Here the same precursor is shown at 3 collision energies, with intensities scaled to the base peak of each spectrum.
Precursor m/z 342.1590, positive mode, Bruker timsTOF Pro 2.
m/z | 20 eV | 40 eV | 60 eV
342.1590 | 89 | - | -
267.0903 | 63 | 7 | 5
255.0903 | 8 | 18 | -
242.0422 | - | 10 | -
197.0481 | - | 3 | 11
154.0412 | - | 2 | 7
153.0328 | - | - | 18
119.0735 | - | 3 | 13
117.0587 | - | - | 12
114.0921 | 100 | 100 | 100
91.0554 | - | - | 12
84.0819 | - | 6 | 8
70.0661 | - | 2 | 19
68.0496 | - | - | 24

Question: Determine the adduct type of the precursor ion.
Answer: [M+H]+
Question: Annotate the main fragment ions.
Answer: 267.0903 C13H16ClN2O2+; 255.0903 C12H16ClN2O2+; 197.0481 C9H10ClN2O+; 119.0735 C8H9N+; 117.0587 C8H7N+; 114.0921 C6H12NO+; 70.0661 C4H8N+; 68.0496 C4H6N+
Question: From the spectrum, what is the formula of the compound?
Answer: C16H24ClN3O3
Question: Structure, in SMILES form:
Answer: CC(CO)NC(=O)c1ccc(NCCN2CCOCC2)c(Cl)c1
